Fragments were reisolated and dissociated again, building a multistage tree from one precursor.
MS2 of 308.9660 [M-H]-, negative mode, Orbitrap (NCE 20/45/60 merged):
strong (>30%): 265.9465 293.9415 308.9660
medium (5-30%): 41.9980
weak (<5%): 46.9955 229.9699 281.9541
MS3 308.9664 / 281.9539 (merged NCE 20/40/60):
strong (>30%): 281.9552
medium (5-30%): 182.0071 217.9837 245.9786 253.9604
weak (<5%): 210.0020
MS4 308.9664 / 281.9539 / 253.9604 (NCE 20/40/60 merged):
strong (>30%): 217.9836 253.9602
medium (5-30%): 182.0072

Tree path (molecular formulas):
C13H7Cl2N2OS-, minus CHN gives C12H6Cl2NOS-, minus CO gives C11H6Cl2NS-
1. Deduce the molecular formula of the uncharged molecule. C13H8Cl2N2OS
2. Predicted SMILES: CSc1cc(-c2ccc(Cl)cc2Cl)[nH]c(=O)c1C#N
